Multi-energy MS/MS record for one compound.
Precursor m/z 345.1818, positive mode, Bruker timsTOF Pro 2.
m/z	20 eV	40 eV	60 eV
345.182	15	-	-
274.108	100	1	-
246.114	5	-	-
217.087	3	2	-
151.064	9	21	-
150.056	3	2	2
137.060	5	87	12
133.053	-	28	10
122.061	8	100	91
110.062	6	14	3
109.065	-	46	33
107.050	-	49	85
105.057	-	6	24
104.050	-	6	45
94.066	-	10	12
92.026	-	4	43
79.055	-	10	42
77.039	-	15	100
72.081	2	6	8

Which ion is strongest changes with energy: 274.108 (C15H16NO4+) at the low end, 77.039 (C6H5+) at the high end.
State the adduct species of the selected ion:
[M+H]+
Formula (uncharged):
C19H24N2O4
Which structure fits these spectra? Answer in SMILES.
c1cc(OCC(=O)NCC(c2ccco2)N2CCCC2)ccc1OC
